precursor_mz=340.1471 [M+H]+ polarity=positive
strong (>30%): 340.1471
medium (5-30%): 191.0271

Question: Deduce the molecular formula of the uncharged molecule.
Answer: C19H21N3OS
Question: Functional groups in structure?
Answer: amide; benzene ring; pyridine; thiophene
Question: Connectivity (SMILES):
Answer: N(C(=O)c1sc2nc(C)ccc2c1N)c1ccc(C(C)(C)C)cc1
Question: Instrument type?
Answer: Orbitrap ID-X
Question: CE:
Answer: NCE 20%
